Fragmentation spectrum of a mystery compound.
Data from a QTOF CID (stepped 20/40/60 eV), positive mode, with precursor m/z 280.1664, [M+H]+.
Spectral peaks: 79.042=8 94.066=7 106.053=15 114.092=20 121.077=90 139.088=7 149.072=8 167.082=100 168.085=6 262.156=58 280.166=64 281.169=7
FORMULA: C14H21N3O3
SMILES: COC1CC(CO)N(C(=O)c2cc(N(C)C)ccn2)C1
